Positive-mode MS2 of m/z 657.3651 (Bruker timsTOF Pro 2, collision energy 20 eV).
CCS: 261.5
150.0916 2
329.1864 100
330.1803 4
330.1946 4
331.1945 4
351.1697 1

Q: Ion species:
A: [2M+H]+
Q: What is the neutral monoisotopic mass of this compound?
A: 328.1787
Q: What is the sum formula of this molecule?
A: C19H24N2O3
Q: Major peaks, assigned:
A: 329.1864 C19H25N2O3+
Q: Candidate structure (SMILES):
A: O=C(NC1COc2ccccc2C1)NC1C2CCOC2C12CCC2
